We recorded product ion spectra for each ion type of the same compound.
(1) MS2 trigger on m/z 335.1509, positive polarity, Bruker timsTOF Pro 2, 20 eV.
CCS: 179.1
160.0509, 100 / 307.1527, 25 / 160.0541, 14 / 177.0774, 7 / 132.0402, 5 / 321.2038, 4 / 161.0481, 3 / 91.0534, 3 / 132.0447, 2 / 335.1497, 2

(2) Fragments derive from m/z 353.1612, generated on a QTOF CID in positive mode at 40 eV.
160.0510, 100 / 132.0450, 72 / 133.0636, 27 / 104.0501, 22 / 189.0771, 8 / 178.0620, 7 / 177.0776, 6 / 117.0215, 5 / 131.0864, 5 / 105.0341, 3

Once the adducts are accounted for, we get 352.1542 from 335.1509 as [M+H-H2O]+; 352.1539 from 353.1612 as [M+H]+.
{"formula": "C19H20N4O3", "fragments": "from the [M+H]+ precursor, 189.0771 C9H9N4O+, 177.0776 C8H9N4O+, 160.0510 C8H6N3O+, 133.0636 C9H9O+, 132.0450 C8H6NO+", "smiles": "CCC(CNC(=O)c1ccc2c(c1)nnn2C)(C(=O)O)c1ccccc1"}
